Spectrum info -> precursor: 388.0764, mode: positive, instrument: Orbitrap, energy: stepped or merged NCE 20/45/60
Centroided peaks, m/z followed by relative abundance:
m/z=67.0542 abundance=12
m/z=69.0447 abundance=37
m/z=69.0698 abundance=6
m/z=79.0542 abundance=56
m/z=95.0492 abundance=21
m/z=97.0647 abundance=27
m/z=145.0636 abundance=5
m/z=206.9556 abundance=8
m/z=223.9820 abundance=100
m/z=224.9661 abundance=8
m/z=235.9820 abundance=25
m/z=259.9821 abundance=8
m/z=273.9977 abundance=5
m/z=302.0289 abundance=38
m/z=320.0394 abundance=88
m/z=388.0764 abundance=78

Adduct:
[M+H]+
What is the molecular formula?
C17H18BrN5O
Does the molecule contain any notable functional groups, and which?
alcohol; aniline nitrogen; pyridine; imidazole; aryl bromide
In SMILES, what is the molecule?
OC1CC(Cn2ccnc2)CC1Nc1nccc2c(Br)cncc12
